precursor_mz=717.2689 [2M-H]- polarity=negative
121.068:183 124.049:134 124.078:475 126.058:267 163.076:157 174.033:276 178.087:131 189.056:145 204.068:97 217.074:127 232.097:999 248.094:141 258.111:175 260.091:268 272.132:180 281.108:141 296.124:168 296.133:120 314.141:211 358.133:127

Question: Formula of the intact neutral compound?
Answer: C19H21NO6
Question: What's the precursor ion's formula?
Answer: C38H41N2O12-
Question: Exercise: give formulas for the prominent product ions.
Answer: 314.141 C18H20NO4-; 204.068 C11H10NO3-; 126.058 C6H8NO2-; 124.078 C7H10NO-; 121.068 C8H9O-
Question: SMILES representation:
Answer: O1CC(C(=O)N(C)Cc2cc(C(=O)O)c(C)o2)Cc2ccc(OC)cc21
Question: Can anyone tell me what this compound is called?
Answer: 5-{[1-(7-methoxy-3,4-dihydro-2H-1-benzopyran-3-yl)-N-methylformamido]methyl}-2-methylfuran-3-carboxylic acid
Question: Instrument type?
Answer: Bruker timsTOF Pro 2
Question: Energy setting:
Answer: 60 eV
Question: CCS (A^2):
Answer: 267.3
